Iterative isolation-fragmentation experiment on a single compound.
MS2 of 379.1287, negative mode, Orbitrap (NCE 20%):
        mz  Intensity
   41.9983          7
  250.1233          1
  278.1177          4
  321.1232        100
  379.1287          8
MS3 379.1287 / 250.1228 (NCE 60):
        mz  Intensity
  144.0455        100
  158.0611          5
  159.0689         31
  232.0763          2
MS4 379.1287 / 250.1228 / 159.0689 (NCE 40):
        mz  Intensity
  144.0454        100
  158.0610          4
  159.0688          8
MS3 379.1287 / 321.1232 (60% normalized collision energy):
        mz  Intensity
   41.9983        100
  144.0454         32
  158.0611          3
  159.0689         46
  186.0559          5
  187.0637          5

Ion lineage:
C21H19N2O5-, minus C4H3NO4 gives C17H16NO-
C21H19N2O5-, minus C2H2O2 gives C19H17N2O3-
Question: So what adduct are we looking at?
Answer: [M-H]-
Question: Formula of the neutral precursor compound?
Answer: C21H20N2O5
Question: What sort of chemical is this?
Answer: Benzenoids > Benzene and substituted derivatives > Phenoxyacetic acid derivatives
Question: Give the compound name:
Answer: Varespladib
Question: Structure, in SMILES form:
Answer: CCc1c(C(=O)C(N)=O)c2c(OCC(=O)O)cccc2n1Cc1ccccc1
